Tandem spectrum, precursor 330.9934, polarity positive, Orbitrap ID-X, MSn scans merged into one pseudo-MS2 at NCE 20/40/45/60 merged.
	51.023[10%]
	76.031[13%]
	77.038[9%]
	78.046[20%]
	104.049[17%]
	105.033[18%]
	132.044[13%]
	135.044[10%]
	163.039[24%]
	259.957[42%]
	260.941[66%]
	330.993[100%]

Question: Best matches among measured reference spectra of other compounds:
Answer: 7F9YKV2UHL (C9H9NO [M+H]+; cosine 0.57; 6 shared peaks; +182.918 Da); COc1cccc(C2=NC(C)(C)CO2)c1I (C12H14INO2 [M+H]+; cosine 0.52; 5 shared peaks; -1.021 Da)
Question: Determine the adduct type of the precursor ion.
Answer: [M+H]+
Question: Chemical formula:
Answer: C11H11IN2O2
Question: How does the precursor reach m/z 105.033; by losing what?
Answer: C4H7IN2O
Question: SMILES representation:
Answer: CCc1nnc(-c2ccc(OC)c(I)c2)o1
